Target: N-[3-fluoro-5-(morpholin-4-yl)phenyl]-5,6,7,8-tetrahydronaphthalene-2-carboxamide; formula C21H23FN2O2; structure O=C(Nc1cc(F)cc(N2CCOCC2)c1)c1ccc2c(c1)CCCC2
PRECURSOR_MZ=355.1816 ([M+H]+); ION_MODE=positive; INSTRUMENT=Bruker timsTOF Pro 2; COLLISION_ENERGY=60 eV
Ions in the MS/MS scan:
strong (>30%): 91.055 [C7H7+] 116.062 [C9H8+] 131.086 [C10H11+] 159.081
medium (5-30%): 103.055 [C8H7+] 115.055 [C9H7+] 129.070 [C10H9+]
weak (<5%): 128.063 [C10H8+]
Ion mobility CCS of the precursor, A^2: 198.4
